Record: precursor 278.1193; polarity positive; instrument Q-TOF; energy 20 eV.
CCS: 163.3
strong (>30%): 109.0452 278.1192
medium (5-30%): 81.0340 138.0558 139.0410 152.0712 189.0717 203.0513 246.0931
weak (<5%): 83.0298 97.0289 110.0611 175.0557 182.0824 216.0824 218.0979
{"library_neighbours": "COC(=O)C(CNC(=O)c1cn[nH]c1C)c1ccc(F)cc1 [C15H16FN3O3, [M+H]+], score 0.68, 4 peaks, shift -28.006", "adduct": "[M+H]+", "formula": "C15H16FNO3", "diagnostic_ions": "109.0452 = fluorobenzyl", "groups": "amide; methoxy; benzene ring; furan; aryl fluoride", "smiles": "COCc1ccc(C(=O)N(C)Cc2ccc(F)cc2)o1", "name": "N-[(4-fluorophenyl)methyl]-5-(methoxymethyl)-N-methylfuran-2-carboxamide"}
